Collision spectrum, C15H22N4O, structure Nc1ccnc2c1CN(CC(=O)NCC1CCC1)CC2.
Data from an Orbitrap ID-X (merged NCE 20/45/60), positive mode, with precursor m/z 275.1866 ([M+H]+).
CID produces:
94.065	22
106.065	3
121.076	100
132.068	4
133.076	17
135.092	5
162.103	20
167.118	3
190.098	3
275.187	89
